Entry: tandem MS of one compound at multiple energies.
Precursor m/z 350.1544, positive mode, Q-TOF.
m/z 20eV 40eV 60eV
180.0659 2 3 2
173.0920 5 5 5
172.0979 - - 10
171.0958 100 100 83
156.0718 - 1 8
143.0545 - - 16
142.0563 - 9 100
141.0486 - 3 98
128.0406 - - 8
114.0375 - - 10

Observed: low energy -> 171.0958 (C8H15N2S+) base peak; high energy -> 142.0563 (C6H10N2S+) base peak.
ADDUCT	[M+H]+
FORMULA	C17H23N3O3S
SMILES	CCC(C)c1csc(N(C)C(=O)c2[nH]c(C)c(C(=O)OC)c2C)n1
